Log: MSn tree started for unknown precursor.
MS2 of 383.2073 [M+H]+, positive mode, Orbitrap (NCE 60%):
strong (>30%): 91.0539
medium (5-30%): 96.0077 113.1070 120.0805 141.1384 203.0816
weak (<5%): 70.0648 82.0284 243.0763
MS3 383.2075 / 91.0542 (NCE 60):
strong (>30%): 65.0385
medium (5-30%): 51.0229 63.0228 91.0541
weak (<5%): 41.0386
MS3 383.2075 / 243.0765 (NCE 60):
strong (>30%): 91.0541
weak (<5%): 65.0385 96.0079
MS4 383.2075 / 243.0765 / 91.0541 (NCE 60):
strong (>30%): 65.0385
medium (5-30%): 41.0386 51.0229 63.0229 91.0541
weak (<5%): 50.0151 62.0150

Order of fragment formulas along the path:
C21H27N4O3+, minus C14H20N4O3 gives C7H7+
C21H27N4O3+, minus C8H16N2 gives C13H11N2O3+, minus C6H4N2O3 gives C7H7+
Question: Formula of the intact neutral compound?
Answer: C21H26N4O3
Question: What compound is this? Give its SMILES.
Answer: C(C(=O)N1CCC(N2CCCC2)C1)n1c(=O)ccn(Cc2ccccc2)c1=O
